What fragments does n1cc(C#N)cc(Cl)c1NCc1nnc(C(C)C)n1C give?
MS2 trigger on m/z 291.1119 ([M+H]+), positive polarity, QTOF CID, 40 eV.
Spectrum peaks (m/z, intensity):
S (over 30%): 84.0807 111.0794 [C5H9N3+] 126.1030 [C6H12N3+] 138.1030 [C7H12N3+] 166.0168 [C7H5ClN3+]
M (5 to 30%): 82.0654 94.0655 95.0729 108.0810 110.0714 [C5H8N3+] 110.0963 124.0871 [C6H10N3+]
W (up to 5%): 79.0543 103.0290 [C6H3N2+] 109.0631 [C5H7N3+] 122.0720 [C6H8N3+] 123.0797 [C6H9N3+] 136.9905 [C6H2ClN2+] 291.1116 [C13H16ClN6+]
